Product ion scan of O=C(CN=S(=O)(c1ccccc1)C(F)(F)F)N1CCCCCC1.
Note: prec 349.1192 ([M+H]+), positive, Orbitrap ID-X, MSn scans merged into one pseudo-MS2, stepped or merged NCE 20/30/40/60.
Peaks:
strong (>30%): 55.0542 [C4H7+] 78.0463 [C6H6+] 98.0963 [C6H12N+] 126.0132 195.0085 203.0848 [C8H15N2O2S+] 222.0195 [C8H7F3NOS+] 349.1186 [C15H20F3N2O2S+]
medium (5-30%): 52.0307 [C4H4+] 56.0494 [C3H6N+] 83.0854 [C6H11+] 97.0105 100.1119 [C6H14N+] 125.0054 [C6H5OS+] 126.0912 [C7H12NO+] 140.1069 [C8H14NO+] 185.0744 [C8H13N2OS+]
weak (<5%): 44.0495 [C2H6N+] 95.0491 [C6H7O+] 155.1177
